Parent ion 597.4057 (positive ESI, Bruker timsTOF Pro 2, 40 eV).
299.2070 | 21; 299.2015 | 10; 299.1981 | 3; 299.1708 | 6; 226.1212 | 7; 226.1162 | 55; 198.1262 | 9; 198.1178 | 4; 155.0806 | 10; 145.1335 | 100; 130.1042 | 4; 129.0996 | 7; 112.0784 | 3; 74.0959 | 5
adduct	[2M+H]+
formula	C14H26N4O3
smiles	CCC(C)NC(=O)C(C)NC(=O)NCCNC(=O)C1CC1
